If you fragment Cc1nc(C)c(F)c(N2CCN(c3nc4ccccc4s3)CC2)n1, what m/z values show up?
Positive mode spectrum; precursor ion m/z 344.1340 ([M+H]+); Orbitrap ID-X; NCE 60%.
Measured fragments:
[100.0556, 43]; [109.0106, 66]; [125.0510, 92]; [127.0666, 53]; [136.0216, 102]; [140.0746, 37]; [141.0823, 317]; [148.0869, 78]; [150.0372, 150]; [161.0169, 33]; [162.0373, 27]; [168.0933, 793]; [175.0327, 65]; [176.0532, 36]; [177.0483, 223]; [179.0275, 45]; [186.0374, 29]; [188.0404, 47]; [194.1090, 56]; [203.0639, 999]
